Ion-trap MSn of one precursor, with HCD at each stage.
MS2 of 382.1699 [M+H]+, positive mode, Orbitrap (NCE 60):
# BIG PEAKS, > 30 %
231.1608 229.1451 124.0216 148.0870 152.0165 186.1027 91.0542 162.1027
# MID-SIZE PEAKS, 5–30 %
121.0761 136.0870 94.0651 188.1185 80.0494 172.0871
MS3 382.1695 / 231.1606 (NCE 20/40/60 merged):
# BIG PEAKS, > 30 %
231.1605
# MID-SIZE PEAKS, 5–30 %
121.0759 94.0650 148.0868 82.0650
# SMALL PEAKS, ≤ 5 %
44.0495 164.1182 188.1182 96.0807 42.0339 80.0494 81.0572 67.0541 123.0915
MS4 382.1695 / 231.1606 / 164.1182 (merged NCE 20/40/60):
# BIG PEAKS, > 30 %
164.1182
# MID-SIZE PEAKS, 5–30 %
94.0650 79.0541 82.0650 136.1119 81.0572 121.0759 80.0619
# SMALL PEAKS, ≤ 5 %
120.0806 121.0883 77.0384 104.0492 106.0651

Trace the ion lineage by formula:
C20H24N5OS+, minus C7H5NOS gives C13H19N4+, minus C4H5N gives C9H14N3+
Suggest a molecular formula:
C20H23N5OS
Can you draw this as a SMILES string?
O=C(CSc1ccncc1)N1CC2CN(c3ccc(C4CC4)nn3)CC2C1
